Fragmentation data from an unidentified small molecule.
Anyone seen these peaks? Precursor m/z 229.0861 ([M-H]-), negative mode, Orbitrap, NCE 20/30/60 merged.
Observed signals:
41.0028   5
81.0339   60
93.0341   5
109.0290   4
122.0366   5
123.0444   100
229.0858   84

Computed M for [M-H]-: 229.0861 + 1.0073 = 230.0934
7 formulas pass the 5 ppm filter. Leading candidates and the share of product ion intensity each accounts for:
C8H15N4O2P +0.5 ppm, 100%
C7H11FN6O2 +2.7 ppm, 100%
C14H14O3 -4.0 ppm, 100%
C5H16FN4O3P -4.5 ppm, 66%
Fragment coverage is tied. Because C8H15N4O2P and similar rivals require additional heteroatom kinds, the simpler C14H14O3 is chosen (-4.0 ppm; RDBE 8).
Interpreting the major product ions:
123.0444 C7H7O2-, loss of C7H6O
122.0366 C7H6O2-, loss of C7H7O
109.0290 C6H5O2-, loss of C8H8O
93.0341 C6H5O-, loss of C8H8O2
81.0339 C5H5O-, loss of C9H8O2
Taken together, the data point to Dihydroresveratrol (C14H14O3; Oc1ccc(CCc2cc(O)cc(O)c2)cc1).
Natural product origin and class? Shikimates and Phenylpropanoids > Stilbenoids
Where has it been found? Hydrangea serrata, Hydrangea macrophylla
